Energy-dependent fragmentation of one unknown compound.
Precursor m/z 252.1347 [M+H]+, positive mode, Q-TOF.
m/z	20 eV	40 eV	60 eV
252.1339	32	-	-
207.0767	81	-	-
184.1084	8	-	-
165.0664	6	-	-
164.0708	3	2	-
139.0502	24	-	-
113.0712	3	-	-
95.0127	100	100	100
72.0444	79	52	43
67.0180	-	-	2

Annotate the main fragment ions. 207.0767 C10H11N2O3+, 139.0502 C6H7N2O2+, 95.0127 C5H3O2+, 72.0444 C3H6NO+. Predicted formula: C12H17N3O3. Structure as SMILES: CN(C)C(=O)N1CCN(C(=O)c2ccco2)CC1.
